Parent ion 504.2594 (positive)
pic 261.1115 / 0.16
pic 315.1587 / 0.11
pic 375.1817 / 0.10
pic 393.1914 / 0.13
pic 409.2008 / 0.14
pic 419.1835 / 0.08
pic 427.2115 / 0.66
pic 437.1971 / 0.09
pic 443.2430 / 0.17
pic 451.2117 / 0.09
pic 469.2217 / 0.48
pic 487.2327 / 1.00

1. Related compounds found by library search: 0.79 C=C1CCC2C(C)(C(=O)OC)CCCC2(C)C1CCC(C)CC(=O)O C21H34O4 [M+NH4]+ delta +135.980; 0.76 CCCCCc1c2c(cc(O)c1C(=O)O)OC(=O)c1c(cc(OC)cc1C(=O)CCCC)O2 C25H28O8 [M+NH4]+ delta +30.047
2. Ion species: [M+NH4]+
3. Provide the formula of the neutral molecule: C27H34O8
4. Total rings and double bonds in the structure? 11
5. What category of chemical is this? Prenol lipids / Triterpenoids
6. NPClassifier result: Terpenoids; Triterpenoids
7. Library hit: Methyl 6-hydroxyangolensate
8. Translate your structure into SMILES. C=C1C2CCC3(C)C(c4ccoc4)OC(=O)CC13OC1CC(=O)C(C)(C)C(C(O)C(=O)OC)C12C
9. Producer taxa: Khaya senegalensis, Swietenia mahagoni, Khaya ivorensis and 1 more
10. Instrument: Orbitrap ID-X
11. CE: 15% (normalized)
